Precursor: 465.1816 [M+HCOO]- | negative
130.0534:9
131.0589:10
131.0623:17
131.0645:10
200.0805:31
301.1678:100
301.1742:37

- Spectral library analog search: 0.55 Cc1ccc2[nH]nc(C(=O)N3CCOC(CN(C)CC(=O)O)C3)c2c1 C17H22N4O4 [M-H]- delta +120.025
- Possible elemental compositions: C20H28N4O4S (+0.6 ppm), C17H29ClF4N2O3 (+7.4 ppm), C12H29FN6O7S (+7.5 ppm); 145 CHNOPSFCl formulas within 10 ppm
- what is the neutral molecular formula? C20H28N4O4S
- Assign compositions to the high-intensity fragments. 301.1678 C16H21N4O2-; 131.0623 C8H7N2-; 130.0534 C8H6N2-
- Which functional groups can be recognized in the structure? amide; sulfone; tertiary amine; benzene ring; morpholine; imidazole
- Report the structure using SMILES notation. C1C(n2c(C)nc3cc(C(=O)NC(C)CN4CCOCC4)ccc32)CCS1(=O)=O
- MS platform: Bruker timsTOF Pro 2
- CE: 60 eV
- CCS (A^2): 222.3
